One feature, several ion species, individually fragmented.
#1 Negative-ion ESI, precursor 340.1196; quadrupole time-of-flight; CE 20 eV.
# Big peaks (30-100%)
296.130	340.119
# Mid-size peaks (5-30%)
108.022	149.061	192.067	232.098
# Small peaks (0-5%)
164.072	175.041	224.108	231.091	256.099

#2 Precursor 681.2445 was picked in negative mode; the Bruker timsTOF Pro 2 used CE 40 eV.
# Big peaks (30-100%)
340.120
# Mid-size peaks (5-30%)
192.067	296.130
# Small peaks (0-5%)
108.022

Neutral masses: 341.1269 from 340.1196 as [M-H]-; 341.1259 from 681.2445 as [2M-H]-.
formula	C19H19NO5
fragments	from the [M-H]- precursor, 296.130 C18H18NO3-; 232.098 C13H14NO3-; 192.067 C10H10NO3-; 149.061 C9H9O2-; 108.022 C6H4O2-
smiles	CC1Oc2ccccc2OC1C(=O)NCCc1cccc(C(=O)O)c1
